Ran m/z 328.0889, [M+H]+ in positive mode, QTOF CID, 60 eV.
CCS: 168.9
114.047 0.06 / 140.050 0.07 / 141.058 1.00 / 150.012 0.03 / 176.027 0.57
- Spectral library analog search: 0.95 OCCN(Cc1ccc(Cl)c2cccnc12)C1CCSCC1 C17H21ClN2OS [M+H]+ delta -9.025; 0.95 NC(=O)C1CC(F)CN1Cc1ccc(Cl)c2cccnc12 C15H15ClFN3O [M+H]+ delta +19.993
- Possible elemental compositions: C11H13N5O7 (+0.4 ppm), C14H18ClN3O2S (+2.4 ppm), C10H11F2N9S (-3.0 ppm), C13H23Cl2NO2S (-3.2 ppm), C10H18ClN3O7 (-5.2 ppm); 73 CHNOPSFCl formulas within 10 ppm
- Give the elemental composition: C14H18ClN3O2S
- Contained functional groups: secondary amine; sulfonamide; benzene ring; pyridine; aryl chloride
- Enter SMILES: CN(C)S(=O)(=O)CCNCc1ccc(Cl)c2cccnc12
